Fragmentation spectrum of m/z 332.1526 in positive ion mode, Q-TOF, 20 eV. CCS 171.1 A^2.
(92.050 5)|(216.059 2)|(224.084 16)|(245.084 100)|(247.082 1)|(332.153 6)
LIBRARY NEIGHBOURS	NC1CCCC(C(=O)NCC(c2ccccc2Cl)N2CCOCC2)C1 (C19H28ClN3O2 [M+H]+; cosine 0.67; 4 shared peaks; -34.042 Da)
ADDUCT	[M+H]+
FORMULA	C18H22ClN3O
PRECURSOR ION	C18H23ClN3O+
SMILES	C(NCc1cccnc1)C(c1ccccc1Cl)N1CCOCC1
